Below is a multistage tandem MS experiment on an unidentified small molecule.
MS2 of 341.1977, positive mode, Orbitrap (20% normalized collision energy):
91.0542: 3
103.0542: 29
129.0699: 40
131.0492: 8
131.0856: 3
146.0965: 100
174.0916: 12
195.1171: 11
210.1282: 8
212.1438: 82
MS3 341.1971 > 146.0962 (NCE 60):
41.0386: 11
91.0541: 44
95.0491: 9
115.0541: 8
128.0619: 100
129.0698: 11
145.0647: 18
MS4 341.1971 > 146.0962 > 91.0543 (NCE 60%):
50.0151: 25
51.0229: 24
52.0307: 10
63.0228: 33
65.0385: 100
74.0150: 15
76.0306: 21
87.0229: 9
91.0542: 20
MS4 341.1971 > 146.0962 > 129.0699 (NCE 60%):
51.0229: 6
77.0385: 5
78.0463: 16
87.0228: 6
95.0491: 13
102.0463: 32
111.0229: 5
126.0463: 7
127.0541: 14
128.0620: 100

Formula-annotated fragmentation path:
C19H25N4O2+ -(C9H13N3O2)-> C10H12N+ -(C3H5N)-> C7H7+
C19H25N4O2+ -(C9H13N3O2)-> C10H12N+ -(H3N)-> C10H9+
ADDUCT	[M+H]+
FORMULA	C19H24N4O2
SMILES	O=C(NC1CC1)C(c1ccccc1)n1cc(C2(O)CCCCC2)nn1
